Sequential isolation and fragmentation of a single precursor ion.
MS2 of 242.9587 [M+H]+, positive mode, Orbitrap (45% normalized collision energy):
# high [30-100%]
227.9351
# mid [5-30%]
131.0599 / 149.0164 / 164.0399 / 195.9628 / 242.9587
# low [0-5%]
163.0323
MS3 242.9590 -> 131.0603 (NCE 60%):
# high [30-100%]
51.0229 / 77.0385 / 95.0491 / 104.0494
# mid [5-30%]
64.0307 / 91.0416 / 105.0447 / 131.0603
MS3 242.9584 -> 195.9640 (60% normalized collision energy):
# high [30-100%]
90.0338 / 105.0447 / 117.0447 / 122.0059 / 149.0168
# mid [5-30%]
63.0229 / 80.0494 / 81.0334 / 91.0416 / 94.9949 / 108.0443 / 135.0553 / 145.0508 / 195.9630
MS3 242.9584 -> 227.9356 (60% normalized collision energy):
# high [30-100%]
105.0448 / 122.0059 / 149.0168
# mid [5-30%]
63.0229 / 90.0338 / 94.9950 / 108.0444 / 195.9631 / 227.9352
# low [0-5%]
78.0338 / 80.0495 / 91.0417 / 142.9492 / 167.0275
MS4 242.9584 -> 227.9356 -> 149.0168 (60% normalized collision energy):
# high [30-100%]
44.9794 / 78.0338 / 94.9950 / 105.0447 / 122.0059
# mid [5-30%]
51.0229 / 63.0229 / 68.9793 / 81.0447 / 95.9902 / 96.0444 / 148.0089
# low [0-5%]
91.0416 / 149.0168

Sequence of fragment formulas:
C8H8BrN2S+ -(CH3S)-> C7H5BrN2+
C8H8BrN2S+ -(CH3)-> C7H5BrN2S+ -(Br)-> C7H5N2S+
What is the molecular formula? C8H7BrN2S. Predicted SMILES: CSc1nc2ccc(Br)cc2[nH]1.
